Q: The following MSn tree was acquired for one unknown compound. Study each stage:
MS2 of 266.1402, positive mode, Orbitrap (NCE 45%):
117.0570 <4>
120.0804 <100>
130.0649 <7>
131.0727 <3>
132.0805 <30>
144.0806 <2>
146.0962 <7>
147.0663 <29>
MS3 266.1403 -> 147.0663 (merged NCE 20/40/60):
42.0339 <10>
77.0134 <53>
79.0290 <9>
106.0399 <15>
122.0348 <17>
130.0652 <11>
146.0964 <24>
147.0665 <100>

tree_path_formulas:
C15H16N5+ -(C8H9N)-> C7H7N4+
Adduct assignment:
[M+H]+
Neutral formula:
C15H15N5
Connectivity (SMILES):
N#Cc1cncc(N2CCCC(c3ccncc3)C2)n1
